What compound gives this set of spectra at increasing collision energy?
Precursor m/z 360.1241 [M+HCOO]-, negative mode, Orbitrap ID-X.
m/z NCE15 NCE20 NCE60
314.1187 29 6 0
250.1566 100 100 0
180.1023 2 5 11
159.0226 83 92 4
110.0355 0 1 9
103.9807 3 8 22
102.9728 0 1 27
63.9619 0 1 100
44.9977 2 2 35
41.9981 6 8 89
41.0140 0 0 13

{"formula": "C13H21N3O4S", "smiles": "CC1CCC(O)(c2nc(CS(=O)(=O)NC3CC3)no2)CC1"}
